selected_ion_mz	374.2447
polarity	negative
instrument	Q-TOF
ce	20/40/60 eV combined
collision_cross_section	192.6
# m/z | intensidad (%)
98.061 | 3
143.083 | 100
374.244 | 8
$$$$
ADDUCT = [M-H]-
FORMULA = C21H33N3O3
SMILES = Cc1cc(C(C)(C)C)cc(C)c1CCNC(=O)N1CCC(O)(C(N)=O)CC1
